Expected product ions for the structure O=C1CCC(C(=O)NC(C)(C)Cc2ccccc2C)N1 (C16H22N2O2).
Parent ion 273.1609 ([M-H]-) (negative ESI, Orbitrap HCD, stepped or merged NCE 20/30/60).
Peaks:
(41.9981,3)
(56.0501,6)
(70.0293,3)
(82.0293,14)
(98.0242,9)
(105.0704,93)
(109.0402,6)
(126.0555,19)
(127.0507,100)
(167.0819,94)
(273.1599,95)
